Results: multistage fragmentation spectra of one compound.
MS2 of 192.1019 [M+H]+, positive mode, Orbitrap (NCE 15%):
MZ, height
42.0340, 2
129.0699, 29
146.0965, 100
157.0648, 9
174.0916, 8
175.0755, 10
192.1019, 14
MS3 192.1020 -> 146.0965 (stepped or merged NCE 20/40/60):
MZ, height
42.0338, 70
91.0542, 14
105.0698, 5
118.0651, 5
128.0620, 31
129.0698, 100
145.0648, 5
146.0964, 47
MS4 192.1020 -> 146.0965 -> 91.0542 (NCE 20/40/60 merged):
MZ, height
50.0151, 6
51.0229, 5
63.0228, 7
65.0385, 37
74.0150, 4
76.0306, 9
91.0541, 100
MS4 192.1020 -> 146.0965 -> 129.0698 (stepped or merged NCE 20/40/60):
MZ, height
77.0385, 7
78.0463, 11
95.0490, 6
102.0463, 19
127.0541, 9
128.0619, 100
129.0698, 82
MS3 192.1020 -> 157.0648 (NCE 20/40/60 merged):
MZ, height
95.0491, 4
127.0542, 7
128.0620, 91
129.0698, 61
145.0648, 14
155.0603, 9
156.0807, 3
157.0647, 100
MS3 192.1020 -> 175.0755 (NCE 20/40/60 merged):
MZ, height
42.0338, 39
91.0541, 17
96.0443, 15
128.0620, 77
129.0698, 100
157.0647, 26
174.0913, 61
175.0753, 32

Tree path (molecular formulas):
C11H14NO2+ -(CH2O2)-> C10H12N+ -(C3H5N)-> C7H7+
C11H14NO2+ -(CH2O2)-> C10H12N+ -(H3N)-> C10H9+
C11H14NO2+ -(H5NO)-> C11H9O+
C11H14NO2+ -(H3N)-> C11H11O2+
- What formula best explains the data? C11H13NO2
- What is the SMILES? NC1(C(=O)O)CC(c2ccccc2)C1
- Best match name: 1-amino-3-phenylcyclobutane-1-carboxylic acid
